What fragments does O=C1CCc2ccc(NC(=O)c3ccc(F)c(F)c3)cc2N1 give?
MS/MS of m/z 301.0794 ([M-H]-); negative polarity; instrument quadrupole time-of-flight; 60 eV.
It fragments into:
[
187.0519 | 64 "C10H7N2O2-"
185.0366 | 79
159.0557 | 41 "C9H7N2O-"
157.0405 | 91 "C9H5N2O-"
144.0449 | 43 "C9H6NO-"
113.0200 | 478 "C6H3F2-"
93.0145 | 1000 "C6H2F-"
73.0083 | 486 "C6H-"
]
Collision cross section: 179.5
